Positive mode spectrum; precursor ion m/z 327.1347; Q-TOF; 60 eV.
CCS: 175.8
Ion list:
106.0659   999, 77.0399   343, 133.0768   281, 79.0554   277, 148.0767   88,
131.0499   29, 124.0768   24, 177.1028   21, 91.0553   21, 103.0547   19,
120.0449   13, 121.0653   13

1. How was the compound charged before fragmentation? [M+H]+
2. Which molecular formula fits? C18H18N2O4
3. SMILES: Cc1cnc(C(=O)N2CCOc3ccccc3C2C(=O)O)cc1C
